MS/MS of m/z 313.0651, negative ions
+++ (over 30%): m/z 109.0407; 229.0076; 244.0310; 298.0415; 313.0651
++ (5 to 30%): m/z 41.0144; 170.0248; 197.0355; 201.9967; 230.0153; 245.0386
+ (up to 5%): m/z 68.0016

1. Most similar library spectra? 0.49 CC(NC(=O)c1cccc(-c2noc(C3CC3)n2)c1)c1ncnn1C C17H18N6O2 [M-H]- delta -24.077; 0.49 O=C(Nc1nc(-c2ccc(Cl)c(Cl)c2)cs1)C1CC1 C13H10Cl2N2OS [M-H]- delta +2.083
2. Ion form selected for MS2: [M-H]-
3. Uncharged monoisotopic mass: 314.0725
4. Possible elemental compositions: C16H14N2O3S (-0.4 ppm), C24H10O (-2.5 ppm), C13H12F2N2O5 (+3.0 ppm), C16H12ClFN4 (-3.4 ppm); 36 CHNOPSFCl formulas within 5 ppm
5. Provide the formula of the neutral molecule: C16H14N2O3S
6. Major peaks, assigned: 298.0415 C15H10N2O3S-, 245.0386 C12H9N2O2S-, 244.0310 C12H8N2O2S-, 230.0153 C11H6N2O2S-, 229.0076 C11H5N2O2S-
7. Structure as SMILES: COc1ccc2oc(-c3csc(NC(=O)C4CC4)n3)cc2c1
8. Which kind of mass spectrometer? Orbitrap ID-X, MSn scans merged into one pseudo-MS2
9. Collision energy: NCE 20/40/45/60 merged
